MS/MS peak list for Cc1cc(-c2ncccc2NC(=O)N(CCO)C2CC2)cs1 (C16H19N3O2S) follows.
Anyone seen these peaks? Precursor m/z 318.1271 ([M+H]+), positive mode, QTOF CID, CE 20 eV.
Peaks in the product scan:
Peak m/z	height	Annotation
102.0917	6.7	C5H12NO+
191.0643	6.3	C10H11N2S+
217.0437	100.0	C11H9N2OS+
318.1282	32.6	C16H20N3O2S+
CCS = 174.0
